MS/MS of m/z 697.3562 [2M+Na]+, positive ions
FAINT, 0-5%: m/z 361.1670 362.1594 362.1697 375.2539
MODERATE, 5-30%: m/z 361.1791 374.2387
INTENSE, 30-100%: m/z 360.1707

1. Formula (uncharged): C17H27N3O2S
2. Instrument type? Bruker timsTOF Pro 2
3. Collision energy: stepped 20/40/60 eV
4. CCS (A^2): 260.4
